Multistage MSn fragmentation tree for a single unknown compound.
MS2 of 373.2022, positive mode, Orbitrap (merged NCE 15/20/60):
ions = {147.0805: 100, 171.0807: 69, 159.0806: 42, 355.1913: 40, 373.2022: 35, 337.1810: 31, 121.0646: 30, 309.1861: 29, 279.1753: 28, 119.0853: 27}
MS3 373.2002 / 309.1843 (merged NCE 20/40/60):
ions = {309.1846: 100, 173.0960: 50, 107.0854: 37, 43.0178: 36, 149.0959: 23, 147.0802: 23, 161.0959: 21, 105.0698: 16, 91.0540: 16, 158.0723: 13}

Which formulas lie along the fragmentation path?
C22H29O5+, minus CH4O3 gives C21H25O2+
{"adduct": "[M+H]+", "formula": "C22H28O5", "class": "Hydroxysteroids", "smiles": "CC1CC2C3CCC4=CC(=O)C=CC4(C)C3C(=O)CC2(C)C1(O)C(=O)CO", "name": "meprednisone"}
